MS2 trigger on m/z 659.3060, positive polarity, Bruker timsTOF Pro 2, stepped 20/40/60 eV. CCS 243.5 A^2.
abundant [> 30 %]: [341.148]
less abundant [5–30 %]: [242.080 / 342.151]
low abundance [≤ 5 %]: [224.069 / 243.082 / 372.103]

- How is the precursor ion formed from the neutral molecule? [2M+Na]+
- Provide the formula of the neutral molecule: C17H22N2O4
- Best-matching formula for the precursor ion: C34H44N4NaO8+
- Proposed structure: CCN(CCC(=O)O)C(=O)C1CCN(c2ccc(C)cc2)C1=O
